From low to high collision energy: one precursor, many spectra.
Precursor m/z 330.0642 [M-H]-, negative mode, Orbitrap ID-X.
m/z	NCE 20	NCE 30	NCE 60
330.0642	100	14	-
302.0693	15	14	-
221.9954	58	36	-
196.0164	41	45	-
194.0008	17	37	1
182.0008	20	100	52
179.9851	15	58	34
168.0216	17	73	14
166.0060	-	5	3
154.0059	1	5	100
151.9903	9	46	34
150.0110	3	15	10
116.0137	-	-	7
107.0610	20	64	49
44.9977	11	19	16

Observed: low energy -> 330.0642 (C16H13ClN3O3-) base peak; high energy -> 154.0059 (C7H5ClNO-) base peak.
formula	C16H14ClN3O3
name	2-(6-chloro-3-oxo-2,3-dihydro-4H-1,4-benzoxazin-4-yl)-N-(4-methylpyridin-3-yl)acetamide
smiles	c1(C)ccncc1NC(=O)CN1C(=O)COc2ccc(Cl)cc21
